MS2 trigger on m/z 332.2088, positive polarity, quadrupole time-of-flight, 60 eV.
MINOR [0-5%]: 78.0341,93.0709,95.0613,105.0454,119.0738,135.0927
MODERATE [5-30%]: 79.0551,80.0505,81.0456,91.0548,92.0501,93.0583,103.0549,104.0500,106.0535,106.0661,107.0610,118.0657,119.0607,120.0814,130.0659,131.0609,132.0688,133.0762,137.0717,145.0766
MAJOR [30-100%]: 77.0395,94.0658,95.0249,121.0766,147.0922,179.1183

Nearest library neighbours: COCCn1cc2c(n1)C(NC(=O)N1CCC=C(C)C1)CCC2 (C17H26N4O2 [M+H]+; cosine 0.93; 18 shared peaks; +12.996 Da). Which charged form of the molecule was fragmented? [M+H]+. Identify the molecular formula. C17H25N5O2. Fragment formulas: 179.1183 C10H15N2O+, 147.0922 C9H11N2+, 121.0766 C7H9N2+, 95.0249 C4H3N2O+, 94.0658 C6H8N+. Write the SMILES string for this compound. COCCn1cc2c(n1)C(NC(=O)c1cn(C(C)C)cn1)CCC2.
